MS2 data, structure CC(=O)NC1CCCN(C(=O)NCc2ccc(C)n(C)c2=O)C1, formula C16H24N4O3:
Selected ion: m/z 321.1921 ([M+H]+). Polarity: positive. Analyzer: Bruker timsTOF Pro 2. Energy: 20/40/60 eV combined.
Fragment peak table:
Mass;Relative intensity;Ion
136.077;1000;C8H10NO+
143.119;269;C7H15N2O+
179.082;122;C9H11N2O2+
108.081;103;C7H10N+
84.081;65;C5H10N+
321.193;54;C16H25N4O3+
106.066;29;C7H8N+
